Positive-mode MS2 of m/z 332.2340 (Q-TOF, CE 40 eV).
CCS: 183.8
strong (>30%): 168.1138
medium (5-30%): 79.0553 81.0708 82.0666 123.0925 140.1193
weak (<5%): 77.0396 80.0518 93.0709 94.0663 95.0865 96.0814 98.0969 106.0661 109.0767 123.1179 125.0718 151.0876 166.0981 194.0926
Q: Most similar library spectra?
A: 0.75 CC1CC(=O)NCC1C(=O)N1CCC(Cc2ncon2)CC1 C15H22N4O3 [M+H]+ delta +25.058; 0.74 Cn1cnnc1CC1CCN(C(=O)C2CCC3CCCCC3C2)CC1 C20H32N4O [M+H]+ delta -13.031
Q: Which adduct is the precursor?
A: [M+H]+
Q: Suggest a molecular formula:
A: C19H29N3O2
Q: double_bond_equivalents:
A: 7
Q: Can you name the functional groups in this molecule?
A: amide, piperidine
Q: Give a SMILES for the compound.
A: O=C(CC(C1CCC1)C1CCC1)N1CCC(Cc2ncon2)CC1
